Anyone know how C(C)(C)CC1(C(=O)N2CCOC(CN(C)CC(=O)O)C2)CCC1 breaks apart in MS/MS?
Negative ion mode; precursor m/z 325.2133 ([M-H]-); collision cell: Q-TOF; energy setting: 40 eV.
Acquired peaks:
196.1344 100
198.1503 81
155.1075 46
325.2140 9
170.1187 8
154.1227 8
180.1391 7
88.0404 6
